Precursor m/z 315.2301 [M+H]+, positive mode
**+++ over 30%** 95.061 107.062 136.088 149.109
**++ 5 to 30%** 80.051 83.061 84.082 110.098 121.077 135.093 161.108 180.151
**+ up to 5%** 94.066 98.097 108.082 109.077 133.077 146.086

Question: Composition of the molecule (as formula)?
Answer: C17H26N6
Question: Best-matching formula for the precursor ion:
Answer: C17H27N6+
Question: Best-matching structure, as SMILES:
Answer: Cc1cnc(C)c(NCC2CCCN(C)C2c2ccnn2C)n1
Question: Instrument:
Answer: Bruker timsTOF Pro 2
Question: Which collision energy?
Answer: 40 eV
Question: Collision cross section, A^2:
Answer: 176.3
